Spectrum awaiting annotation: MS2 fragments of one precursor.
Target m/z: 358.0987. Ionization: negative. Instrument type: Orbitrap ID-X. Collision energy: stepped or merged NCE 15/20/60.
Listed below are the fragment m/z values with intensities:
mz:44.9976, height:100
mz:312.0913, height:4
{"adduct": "[M+HCOO]-", "formula": "C16H21Cl2NO", "smiles": "O=C(CCC1CCCCC1)NCc1ccc(Cl)c(Cl)c1"}
